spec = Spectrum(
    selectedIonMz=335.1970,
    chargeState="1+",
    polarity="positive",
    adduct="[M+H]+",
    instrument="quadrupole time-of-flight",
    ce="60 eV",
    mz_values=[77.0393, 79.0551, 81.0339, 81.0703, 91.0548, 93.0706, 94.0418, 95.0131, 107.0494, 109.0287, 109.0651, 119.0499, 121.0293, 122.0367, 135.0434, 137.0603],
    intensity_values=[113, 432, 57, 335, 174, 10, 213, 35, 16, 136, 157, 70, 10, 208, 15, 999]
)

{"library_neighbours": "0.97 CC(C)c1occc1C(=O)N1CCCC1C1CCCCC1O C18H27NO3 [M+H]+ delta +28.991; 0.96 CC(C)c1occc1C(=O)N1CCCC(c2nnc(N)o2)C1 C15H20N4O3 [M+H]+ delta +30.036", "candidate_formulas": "C11H26N8O2S (-0.7 ppm), C18H26N2O4 (+1.4 ppm), C19H27FN2S (+5.5 ppm), C18H26F4O (-6.7 ppm); 27 CHNOPSFCl formulas within 10 ppm", "formula": "C18H26N2O4", "fragments": "137.0603 C8H9O2+; 122.0367 C7H6O2+; 94.0418 C6H6O+; 81.0703 C6H9+; 79.0551 C6H7+", "smiles": "CC(C)c1occc1C(=O)N1CCC(C2CCC(C(N)=O)O2)CC1"}
